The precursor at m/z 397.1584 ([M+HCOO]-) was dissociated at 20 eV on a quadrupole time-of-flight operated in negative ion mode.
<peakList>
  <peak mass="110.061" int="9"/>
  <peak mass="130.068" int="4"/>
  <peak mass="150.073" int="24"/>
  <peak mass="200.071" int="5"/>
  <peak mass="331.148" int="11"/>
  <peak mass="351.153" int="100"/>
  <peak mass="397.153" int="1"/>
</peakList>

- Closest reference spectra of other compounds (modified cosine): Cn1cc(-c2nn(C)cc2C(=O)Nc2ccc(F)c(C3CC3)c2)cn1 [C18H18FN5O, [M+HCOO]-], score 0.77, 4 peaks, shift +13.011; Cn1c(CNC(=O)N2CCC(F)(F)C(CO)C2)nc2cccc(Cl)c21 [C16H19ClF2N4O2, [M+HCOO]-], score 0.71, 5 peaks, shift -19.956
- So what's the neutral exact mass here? 352.1598
- Composition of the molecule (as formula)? C18H22F2N2O3
- Canonical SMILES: Cc1oc2ccccc2c1CCNC(=O)N1CCOC(C)(C(F)F)C1
